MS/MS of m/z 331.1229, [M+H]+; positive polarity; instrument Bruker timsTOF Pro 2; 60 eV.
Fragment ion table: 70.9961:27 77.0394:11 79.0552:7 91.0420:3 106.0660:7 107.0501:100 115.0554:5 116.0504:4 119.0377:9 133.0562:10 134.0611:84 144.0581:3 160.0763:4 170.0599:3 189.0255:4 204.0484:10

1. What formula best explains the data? C16H18N4O2S
2. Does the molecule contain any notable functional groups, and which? methoxy, tertiary amine, benzene ring, thiazole
3. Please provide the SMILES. c1sc(-c2ccccc2OC)nc1CN(C)Cc1noc(C)n1
4. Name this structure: {[2-(2-methoxyphenyl)-1,3-thiazol-4-yl]methyl}(methyl)[(5-methyl-1,2,4-oxadiazol-3-yl)methyl]amine
